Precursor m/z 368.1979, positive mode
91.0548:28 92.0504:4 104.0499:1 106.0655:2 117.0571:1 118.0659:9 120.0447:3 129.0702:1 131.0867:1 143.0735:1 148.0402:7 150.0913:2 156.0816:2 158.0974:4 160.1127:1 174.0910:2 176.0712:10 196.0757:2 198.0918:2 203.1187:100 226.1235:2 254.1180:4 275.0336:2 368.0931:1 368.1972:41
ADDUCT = [M+H]+
NEUTRAL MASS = 367.1896
CANDIDATE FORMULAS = C21H25N3O3 (+2.8 ppm), C19H22FN7 (-3.9 ppm), C17H31ClFNO4 (-5.3 ppm); 46 CHNOPSFCl formulas within 10 ppm
FORMULA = C21H25N3O3
FRAGMENTS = 203.1187 C12H15N2O+; 176.0712 C10H10NO2+; 148.0402 C8H6NO2+; 118.0659 C8H8N+; 91.0548 C7H7+
DIAGNOSTIC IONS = 91.0548 = benzyl/tropylium
GROUPS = amide; tertiary amine; benzene ring
NAME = 1-{[(2-ethoxyphenyl)carbamoyl](phenyl)methyl}-3-methylazetidine-3-carboxamide
SMILES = CCOc1ccccc1NC(=O)C(c1ccccc1)N1CC(C)(C(N)=O)C1
INSTRUMENT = Bruker timsTOF Pro 2
COLLISION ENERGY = stepped 20/40/60 eV
CCS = 272.6
